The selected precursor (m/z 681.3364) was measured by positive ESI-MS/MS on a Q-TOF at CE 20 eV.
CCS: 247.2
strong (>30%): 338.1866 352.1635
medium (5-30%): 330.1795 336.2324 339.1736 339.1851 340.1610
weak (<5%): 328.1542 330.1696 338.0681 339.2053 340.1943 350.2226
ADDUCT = [2M+Na]+
NEUTRAL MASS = 329.1739
FORMULA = C18H23N3O3
PRECURSOR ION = C36H46N6NaO6+
FRAGMENTS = 352.1635 C18H23N3NaO3+
